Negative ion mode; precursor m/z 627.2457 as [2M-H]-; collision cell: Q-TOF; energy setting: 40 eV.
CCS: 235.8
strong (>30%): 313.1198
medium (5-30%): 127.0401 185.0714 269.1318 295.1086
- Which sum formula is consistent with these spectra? C17H18N2O4
- Assign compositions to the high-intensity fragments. 313.1198 C17H17N2O4-; 295.1086 C17H15N2O3-; 185.0714 C11H9N2O-; 127.0401 C6H7O3-
- Canonical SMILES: CC(C)(CC(=O)Nc1cccc(Oc2ccccn2)c1)C(=O)O
- Name: 2,2-dimethyl-3-{[3-(pyridin-2-yloxy)phenyl]carbamoyl}propanoic acid
